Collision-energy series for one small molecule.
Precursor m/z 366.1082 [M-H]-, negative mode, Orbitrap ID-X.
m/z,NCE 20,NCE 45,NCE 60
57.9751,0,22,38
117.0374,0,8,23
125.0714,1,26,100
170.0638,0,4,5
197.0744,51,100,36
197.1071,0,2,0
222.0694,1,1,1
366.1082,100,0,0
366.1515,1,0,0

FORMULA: C17H19F2N3O2S
SMILES: CC(C)(C)C(=O)Nc1nc(CC(=O)NCc2c(F)cccc2F)cs1
